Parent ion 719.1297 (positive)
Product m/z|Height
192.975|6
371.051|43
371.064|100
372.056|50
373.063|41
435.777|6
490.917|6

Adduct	[2M+Na]+
Formula	C15H16N4O2S2
Rdbe	10
Groups	methoxy; thioether; benzene ring; thiazole
Smiles	COc1cccc(-c2nc(CSc3nnc(C)[nH]3)cs2)c1OC
Name	3-({[2-(2,3-dimethoxyphenyl)-1,3-thiazol-4-yl]methyl}sulfanyl)-5-methyl-4H-1,2,4-triazole
Instrument	Bruker timsTOF Pro 2
Collision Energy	60 eV
Ccs	237.5
